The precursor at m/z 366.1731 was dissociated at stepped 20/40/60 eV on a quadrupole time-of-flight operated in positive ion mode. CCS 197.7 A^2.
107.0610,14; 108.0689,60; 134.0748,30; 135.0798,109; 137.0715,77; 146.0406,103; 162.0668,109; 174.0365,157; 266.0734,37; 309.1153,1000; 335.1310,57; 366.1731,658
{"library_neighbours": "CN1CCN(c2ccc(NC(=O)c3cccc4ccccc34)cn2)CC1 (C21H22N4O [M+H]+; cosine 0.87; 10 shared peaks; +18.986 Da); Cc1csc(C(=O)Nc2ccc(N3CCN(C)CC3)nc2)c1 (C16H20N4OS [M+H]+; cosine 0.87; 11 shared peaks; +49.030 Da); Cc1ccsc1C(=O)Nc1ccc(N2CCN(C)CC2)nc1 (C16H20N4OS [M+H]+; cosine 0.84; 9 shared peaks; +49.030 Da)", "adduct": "[M+H]+", "formula": "C20H20FN5O", "smiles": "CN1CCN(c2ccc(NC(=O)c3cc(F)c4ncccc4c3)cn2)CC1"}
